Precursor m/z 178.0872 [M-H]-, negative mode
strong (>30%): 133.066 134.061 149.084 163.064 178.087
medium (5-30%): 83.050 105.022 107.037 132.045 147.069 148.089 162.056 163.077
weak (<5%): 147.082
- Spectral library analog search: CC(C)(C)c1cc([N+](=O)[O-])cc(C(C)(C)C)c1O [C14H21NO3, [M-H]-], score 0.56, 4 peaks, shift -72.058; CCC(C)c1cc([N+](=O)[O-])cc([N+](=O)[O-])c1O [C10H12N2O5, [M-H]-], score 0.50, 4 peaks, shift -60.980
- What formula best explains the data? C10H13NO2
- Assign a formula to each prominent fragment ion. 163.064 C9H9NO2-, 162.056 C9H8NO2-, 149.084 C9H11NO-, 148.089 C10H12O-, 134.061 C8H8NO-, 133.066 C9H9O-, 132.045 C8H6NO-, 107.037 C6H5NO-
- SMILES: Cc1cc(O)c(C(C)C)cc1N=O
- Instrument: Orbitrap ID-X
- Which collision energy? 45% (normalized)
